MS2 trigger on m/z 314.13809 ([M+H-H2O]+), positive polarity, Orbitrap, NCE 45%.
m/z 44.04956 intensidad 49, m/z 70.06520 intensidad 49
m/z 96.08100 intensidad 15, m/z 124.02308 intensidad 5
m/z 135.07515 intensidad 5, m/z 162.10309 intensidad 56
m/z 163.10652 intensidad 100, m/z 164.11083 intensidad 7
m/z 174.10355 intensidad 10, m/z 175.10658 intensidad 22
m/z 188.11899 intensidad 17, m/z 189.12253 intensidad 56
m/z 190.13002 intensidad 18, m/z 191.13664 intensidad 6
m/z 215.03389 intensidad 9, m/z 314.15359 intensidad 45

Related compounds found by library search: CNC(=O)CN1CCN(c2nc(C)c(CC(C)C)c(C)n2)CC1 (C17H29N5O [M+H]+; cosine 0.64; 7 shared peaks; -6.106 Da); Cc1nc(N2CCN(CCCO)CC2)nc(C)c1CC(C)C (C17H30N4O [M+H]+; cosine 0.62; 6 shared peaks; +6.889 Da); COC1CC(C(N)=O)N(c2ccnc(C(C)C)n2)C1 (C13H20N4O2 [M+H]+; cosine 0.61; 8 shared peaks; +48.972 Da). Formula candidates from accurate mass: C10H25N3O7S (+0.2 ppm), C19H22FNOS (+2.3 ppm), C11H26FN3O3S2 (+4.3 ppm); 22 CHNOPSFCl formulas within 5 ppm. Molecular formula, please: C19H22FNOS.
